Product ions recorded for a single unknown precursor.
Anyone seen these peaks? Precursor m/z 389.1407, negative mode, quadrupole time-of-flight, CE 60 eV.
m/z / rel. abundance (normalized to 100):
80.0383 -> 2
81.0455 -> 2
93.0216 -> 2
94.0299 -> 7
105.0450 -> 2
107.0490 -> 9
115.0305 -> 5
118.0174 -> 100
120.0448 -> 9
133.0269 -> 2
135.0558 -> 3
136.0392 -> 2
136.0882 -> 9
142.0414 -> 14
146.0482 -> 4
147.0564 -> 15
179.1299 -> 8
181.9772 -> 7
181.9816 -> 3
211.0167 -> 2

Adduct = [M-H]-
Formula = C17H22N6O3S
Smiles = CCc1noc2ncc(S(=O)(=O)N3CCN(CC)C(c4ncc[nH]4)C3)cc12
Name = 1-ethyl-4-({3-ethyl-[1,2]oxazolo[5,4-b]pyridin-5-yl}sulfonyl)-2-(1H-imidazol-2-yl)piperazine
